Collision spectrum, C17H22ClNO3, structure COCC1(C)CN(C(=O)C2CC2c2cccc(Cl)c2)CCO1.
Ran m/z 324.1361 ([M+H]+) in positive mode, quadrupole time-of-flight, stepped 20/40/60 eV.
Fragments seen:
High (over 30%): m/z 144.058 179.027 292.110
Mid (5 to 30%): m/z 114.092 115.055 116.063 143.050 146.118 151.032 161.016 223.053 252.079 324.136
Low (up to 5%): m/z 85.066 126.047
